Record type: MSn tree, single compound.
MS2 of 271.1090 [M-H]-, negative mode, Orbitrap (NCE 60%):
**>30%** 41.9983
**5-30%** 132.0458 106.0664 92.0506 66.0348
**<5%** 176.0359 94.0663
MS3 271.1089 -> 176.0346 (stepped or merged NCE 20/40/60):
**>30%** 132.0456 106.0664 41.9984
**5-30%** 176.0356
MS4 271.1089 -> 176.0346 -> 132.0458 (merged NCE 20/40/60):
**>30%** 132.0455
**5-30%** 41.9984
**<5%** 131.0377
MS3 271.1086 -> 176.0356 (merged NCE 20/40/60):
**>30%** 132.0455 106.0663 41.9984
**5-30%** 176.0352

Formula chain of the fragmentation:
C15H15N2O3- -(C6H9N)-> C9H6NO3- -(CO2)-> C8H6NO-
Q: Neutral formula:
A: C15H16N2O3
Q: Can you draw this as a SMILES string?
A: Cc1ccc(C(=O)O)cc1NC(=O)C1(C#N)CCCC1
